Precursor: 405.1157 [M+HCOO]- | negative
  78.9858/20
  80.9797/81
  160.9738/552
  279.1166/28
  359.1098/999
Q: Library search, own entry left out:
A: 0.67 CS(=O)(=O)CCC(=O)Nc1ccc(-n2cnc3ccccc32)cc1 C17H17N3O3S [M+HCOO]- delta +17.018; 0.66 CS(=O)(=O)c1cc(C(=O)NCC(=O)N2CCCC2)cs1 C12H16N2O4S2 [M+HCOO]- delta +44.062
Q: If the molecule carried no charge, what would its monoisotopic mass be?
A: 360.1177
Q: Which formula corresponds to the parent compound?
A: C15H24N2O4S2
Q: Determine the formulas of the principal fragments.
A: 359.1098 C15H23N2O4S2-; 160.9738 C5H5O2S2-; 80.9797 C4HS-
Q: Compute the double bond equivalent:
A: 5
Q: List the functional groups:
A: sulfone, methoxy, urea, thiophene
Q: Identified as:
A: N-[(5-methanesulfonylthiophen-2-yl)methyl]-4-methoxy-4-methylazepane-1-carboxamide
Q: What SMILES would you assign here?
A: c1(S(C)(=O)=O)ccc(CNC(=O)N2CCCC(C)(OC)CC2)s1
Q: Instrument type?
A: Bruker timsTOF Pro 2
Q: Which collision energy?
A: 20/40/60 eV combined
Q: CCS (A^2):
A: 192.4
